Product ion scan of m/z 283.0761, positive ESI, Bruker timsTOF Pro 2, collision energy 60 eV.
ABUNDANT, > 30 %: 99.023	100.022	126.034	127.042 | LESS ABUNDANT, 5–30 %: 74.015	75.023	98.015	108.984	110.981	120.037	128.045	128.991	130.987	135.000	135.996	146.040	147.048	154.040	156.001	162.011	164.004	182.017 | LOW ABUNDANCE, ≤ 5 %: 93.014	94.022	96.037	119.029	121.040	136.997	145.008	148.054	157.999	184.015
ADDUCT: [M+H]+
NEUTRAL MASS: 282.0684
CANDIDATE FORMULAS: C9H12F6O3 (-0.9 ppm), C12H12ClFN4O (+1.6 ppm), C11H12FN4O2P (+2.2 ppm), C10H11FN6OS (-3.8 ppm), C9H15F5O2S (-8.8 ppm); 44 CHNOPSFCl formulas within 10 ppm
FORMULA: C12H12ClFN4O
FRAGMENTS: 128.991 C6H3ClF+; 108.984 C6H2Cl+; 75.023 C6H3+
SMILES: CC(=O)N(C)Cc1cn(-c2ccc(Cl)cc2F)nn1
